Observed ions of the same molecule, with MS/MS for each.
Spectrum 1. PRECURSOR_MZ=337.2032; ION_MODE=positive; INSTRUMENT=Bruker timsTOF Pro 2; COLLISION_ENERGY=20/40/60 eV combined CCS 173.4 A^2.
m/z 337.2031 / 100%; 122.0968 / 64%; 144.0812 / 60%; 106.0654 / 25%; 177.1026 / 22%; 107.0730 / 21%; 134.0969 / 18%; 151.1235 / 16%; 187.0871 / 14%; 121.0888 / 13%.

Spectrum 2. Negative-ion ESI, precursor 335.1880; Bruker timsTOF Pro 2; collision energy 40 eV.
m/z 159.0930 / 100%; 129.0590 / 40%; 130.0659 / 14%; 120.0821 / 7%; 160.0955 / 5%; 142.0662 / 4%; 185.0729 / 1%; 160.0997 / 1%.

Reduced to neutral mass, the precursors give 336.1959 from 337.2032 as [M+H]+; 336.1953 from 335.1880 as [M-H]-.
State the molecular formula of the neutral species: C20H24N4O
Major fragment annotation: from the [M+H]+ precursor, 177.1026 C10H13N2O+; 144.0812 C10H10N+; 122.0968 C8H12N+; 107.0730 C7H9N+; 106.0654 C7H8N+
Structure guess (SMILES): c1(CCNC(=O)NCC(C)(C)c2ccncc2)cccc2[nH]ccc12
